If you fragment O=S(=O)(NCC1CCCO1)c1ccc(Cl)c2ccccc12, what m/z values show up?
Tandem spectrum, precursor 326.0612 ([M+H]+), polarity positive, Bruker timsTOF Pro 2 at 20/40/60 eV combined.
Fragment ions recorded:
[(161.016 100); (126.047 53); (84.081 28); (224.978 23); (164.038 16); (177.011 14); (149.016 10)]
Collision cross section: 168.7
